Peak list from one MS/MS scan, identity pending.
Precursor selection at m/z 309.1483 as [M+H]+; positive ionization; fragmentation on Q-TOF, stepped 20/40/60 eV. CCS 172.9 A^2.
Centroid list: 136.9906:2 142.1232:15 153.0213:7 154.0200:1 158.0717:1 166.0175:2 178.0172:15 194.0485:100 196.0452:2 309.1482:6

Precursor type [M+H]+; M(neutral) = 309.1483 - 1.0073 = 308.1410 Da.
Elemental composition C15H21ClN4O (+2.1 ppm, RDBE 7), picked from 36 formulas within 10 ppm.
Key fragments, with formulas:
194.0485 C9H9ClN3+, loss of C6H13NO
178.0172 C8H5ClN3+, loss of C7H17NO
153.0213 C7H6ClN2+, loss of C8H16N2O
142.1232 C8H16NO+, loss of C7H6ClN3
Bond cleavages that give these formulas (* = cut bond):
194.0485 *CCN(C)c1ncc(C#N)cc1Cl
178.0172 *CN(C)c1ncc(C#N)cc1Cl
153.0213 *CN(C)c1ncc(*)cc1Cl
142.1232 *CCN1CCOC(C)(C)C1
Answer: C15H21ClN4O, CN(CCN1CCOC(C)(C)C1)c1ncc(C#N)cc1Cl
